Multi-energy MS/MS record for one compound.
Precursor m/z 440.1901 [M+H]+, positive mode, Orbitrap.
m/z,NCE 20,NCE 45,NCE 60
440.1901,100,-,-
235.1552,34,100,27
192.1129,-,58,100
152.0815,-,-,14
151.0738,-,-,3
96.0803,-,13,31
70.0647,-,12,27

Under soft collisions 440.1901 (C20H25F3N5O3+) leads; under hard collisions 192.1129 (C10H14N3O+) leads.
- Identify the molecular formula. C20H24F3N5O3
- Structure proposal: c1(NC(=O)CN2CCC(c3nn(C)c(=O)n3C3CC3)CC2)ccc(OC(F)(F)F)cc1
